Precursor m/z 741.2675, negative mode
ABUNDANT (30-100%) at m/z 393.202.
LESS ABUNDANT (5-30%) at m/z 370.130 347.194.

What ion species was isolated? [2M-H]-
Formula: C21H17N5O2
Parent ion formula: C42H33N10O4-
Formula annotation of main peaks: 370.130 C21H16N5O2-
MS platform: Bruker timsTOF Pro 2
Energy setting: 20 eV
Collision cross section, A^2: 270.4
